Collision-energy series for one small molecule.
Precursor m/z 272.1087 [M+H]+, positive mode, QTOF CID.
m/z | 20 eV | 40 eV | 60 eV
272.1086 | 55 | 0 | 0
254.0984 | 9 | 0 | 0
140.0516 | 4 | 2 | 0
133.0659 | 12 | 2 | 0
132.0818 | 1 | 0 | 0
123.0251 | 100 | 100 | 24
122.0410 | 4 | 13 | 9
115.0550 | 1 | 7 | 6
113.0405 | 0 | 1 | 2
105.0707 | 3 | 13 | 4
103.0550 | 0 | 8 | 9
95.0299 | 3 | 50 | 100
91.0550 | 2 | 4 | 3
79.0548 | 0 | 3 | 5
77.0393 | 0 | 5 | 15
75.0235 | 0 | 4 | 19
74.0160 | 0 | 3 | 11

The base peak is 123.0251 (C7H4FO+) when the collision energy is low and 95.0299 (C6H4F+) when it is high.
formula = C16H14FNO2
smiles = O=C(NC1(c2ccccc2)COC1)c1ccc(F)cc1
